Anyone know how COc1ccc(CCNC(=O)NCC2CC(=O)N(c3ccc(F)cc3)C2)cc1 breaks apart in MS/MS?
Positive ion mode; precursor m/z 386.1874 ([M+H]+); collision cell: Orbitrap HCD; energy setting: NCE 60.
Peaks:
+++, above 30% of base peak | 98.060 [C5H8NO+], 192.082 [C11H11FNO+], 135.080 [C9H11O+]
++, 5-30% | 105.069 [C8H9+], 124.055 [C7H7FN+], 209.108 [C11H14FN2O+], 55.054 [C4H7+], 55.018 [C3H3O+], 164.087 [C10H11FN+], 138.035 [C7H5FNO+], 162.071 [C10H9FN+], 79.054 [C6H7+]
